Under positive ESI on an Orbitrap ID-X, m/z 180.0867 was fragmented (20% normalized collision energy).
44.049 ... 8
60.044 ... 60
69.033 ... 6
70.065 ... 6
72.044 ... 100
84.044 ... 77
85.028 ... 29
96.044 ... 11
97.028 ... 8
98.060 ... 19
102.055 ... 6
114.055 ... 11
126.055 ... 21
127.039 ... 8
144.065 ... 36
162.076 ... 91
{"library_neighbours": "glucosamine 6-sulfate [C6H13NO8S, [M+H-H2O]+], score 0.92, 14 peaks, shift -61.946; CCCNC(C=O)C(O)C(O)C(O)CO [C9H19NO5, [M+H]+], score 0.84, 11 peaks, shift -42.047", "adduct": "[M+H]+", "candidate_formulas": "C6H13NO5 (+0.3 ppm), C7H17NS2 (-4.6 ppm)", "formula": "C6H13NO5", "fragments": "162.076 C6H12NO4+, 84.044 C4H6NO+, 72.044 C3H6NO+", "class": "Organooxygen compounds / Carbohydrates and carbohydrate conjugates", "np_class": "Carbohydrates; Aminosugars and aminoglycosides", "smiles": "O=CC(N)C(O)C(O)C(O)CO", "name": "(2R,3R,4S,5R)-2-amino-3,4,5,6-tetrahydroxyhexanal", "reported_from": "Escherichia coli"}
